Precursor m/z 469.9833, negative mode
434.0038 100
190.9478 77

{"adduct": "[M+Cl]-", "neutral_mass": "435.0133", "formula": "C17H19Cl2NO4S2", "precursor_ion": "C17H19Cl3NO4S2-", "smiles": "S(CCNS(=O)(=O)c1ccc(OC)c(OC)c1)Cc1ccc(Cl)cc1Cl", "instrument": "Orbitrap ID-X", "collision_energy": "20% (normalized)"}
